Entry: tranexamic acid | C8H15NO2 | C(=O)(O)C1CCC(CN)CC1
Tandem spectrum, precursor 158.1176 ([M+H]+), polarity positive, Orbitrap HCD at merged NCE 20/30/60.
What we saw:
{"msms": [[55.0540, 19], [65.0382, 2], [67.0539, 32], [93.0695, 4], [95.0852, 100], [123.0802, 5], [141.0909, 2], [158.1175, 10]]}
